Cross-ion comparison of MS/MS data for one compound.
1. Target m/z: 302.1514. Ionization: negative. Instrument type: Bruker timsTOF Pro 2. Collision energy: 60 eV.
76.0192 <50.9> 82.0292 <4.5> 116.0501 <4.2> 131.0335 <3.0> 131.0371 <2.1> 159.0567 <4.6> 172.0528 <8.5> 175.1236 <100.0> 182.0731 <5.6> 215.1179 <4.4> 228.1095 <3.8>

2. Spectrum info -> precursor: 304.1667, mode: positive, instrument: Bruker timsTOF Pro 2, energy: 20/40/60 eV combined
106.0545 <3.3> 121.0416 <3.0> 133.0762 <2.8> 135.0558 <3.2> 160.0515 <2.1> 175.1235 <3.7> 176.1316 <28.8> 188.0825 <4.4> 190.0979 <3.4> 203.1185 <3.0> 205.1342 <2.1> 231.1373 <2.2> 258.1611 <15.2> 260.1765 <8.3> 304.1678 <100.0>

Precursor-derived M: 303.1587 from 302.1514 as [M-H]-, 303.1594 from 304.1667 as [M+H]+.
FORMULA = C16H21N3O3
FRAGMENTS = from the [M-H]- precursor, 182.0731 C11H8N3-, 175.1236 C11H15N2-, 172.0528 C9H6N3O-, 159.0567 C9H7N2O-, 76.0192 C5H2N-
NAME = 1-[6-(azepan-1-yl)pyridine-3-amido]cyclopropane-1-carboxylic acid
SMILES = O=C(NC1(C(=O)O)CC1)c1ccc(N2CCCCCC2)nc1
